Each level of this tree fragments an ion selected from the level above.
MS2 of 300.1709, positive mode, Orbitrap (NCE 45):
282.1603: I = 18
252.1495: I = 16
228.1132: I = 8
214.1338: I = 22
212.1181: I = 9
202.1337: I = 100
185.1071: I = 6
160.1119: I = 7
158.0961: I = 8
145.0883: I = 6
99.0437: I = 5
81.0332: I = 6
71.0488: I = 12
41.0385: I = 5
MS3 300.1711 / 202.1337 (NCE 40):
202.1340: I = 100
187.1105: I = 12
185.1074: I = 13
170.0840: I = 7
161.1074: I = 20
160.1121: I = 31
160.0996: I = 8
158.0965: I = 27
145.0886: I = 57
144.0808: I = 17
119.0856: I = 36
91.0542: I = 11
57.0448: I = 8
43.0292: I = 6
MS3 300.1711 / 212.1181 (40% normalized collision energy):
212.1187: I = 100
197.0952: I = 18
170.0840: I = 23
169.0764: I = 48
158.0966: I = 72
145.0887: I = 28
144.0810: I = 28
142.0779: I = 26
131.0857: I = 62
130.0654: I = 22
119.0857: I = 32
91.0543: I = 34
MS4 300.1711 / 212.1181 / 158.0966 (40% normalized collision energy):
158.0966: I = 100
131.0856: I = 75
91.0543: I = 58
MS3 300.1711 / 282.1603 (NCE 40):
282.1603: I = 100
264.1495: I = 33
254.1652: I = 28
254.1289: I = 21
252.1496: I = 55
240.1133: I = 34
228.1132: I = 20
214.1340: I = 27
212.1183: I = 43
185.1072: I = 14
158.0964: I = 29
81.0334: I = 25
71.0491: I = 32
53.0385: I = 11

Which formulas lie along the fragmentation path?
C17H22N3O2+, minus C5H6O2 gives C12H16N3+
C17H22N3O2+, minus C4H8O2 gives C13H14N3+, minus C2H2N2 gives C11H12N+
C17H22N3O2+, minus H2O gives C17H20N3O+
Adduct	[M+H]+
Formula	C17H21N3O2
Name	N-[3-(2,4,5-trimethylphenyl)-1H-pyrazol-5-yl]oxolane-3-carboxamide
Smiles	Cc1cc(C)c(-c2cc(NC(=O)C3CCOC3)n[nH]2)cc1C
